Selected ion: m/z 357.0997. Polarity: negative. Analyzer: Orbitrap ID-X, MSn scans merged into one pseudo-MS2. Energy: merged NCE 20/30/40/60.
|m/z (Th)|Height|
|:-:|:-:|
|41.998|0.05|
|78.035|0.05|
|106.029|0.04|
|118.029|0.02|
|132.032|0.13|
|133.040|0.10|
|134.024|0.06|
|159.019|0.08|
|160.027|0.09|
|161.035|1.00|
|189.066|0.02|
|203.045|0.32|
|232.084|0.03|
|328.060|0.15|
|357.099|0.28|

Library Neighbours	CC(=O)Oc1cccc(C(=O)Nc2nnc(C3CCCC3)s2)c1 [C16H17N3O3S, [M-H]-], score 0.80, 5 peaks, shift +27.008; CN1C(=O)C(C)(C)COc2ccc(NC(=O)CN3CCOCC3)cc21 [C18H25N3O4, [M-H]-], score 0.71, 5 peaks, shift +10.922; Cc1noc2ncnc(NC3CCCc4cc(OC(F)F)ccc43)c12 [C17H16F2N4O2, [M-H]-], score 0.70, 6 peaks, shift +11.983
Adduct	[M-H]-
Formula	C19H19ClN2O3
Fragments	328.060 C17H13ClN2O3-; 232.084 C12H12N2O3-; 203.045 C10H7N2O3-; 41.998 CNO-
Smiles	CCOc1ccc2c(c1)C(NC(C)=O)C(=O)N2Cc1cccc(Cl)c1
